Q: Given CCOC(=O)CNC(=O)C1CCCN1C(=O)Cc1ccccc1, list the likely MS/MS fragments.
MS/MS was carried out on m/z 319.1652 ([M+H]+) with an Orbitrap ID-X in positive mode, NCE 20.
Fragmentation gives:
S, >30% | 70.065 [C4H8N+]	188.107 [C12H14NO+]
M, 5-30% | 216.102 [C13H14NO2+]
W, <5% | 201.124 [C9H17N2O3+]
